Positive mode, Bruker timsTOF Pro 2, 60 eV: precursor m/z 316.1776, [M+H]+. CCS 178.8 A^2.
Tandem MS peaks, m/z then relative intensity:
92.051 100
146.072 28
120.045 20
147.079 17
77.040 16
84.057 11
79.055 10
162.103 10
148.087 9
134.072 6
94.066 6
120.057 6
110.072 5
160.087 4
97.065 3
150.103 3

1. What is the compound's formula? C16H21N5O2
2. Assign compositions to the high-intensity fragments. 162.103 C9H12N3+; 148.087 C8H10N3+; 146.072 C8H8N3+; 120.045 C7H6NO+; 92.051 C6H6N+; 84.057 C3H6N3+; 79.055 C6H7+; 77.040 C6H5+
3. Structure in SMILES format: Cc1cncc(C(=O)NCC2CC(c3nncn3C)CC2O)c1
